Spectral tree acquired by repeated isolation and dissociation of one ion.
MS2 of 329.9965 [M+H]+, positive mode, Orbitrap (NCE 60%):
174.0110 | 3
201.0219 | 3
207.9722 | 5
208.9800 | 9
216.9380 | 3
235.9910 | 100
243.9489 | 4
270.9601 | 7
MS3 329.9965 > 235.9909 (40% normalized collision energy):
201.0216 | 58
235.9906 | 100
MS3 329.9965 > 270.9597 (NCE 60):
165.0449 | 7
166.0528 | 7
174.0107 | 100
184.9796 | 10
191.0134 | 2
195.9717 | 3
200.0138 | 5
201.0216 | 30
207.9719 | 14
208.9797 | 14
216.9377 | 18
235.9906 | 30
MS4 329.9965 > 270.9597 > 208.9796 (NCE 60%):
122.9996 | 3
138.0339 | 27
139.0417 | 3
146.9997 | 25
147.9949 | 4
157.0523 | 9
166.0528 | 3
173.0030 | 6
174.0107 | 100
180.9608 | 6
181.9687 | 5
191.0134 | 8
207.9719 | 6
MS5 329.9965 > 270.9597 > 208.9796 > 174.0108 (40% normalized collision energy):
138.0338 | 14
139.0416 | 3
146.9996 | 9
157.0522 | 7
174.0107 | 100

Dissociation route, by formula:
C13H11Cl3N3O+ -(C2H5ClNO)-> C11H6Cl2N2+
C13H11Cl3N3O+ -(C2H5NO)-> C11H6Cl3N2+
- Chemical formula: C13H10Cl3N3O
- Putative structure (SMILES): CNC(=O)c1ccc(-c2cc(Cl)cc(Cl)c2Cl)c(N)n1
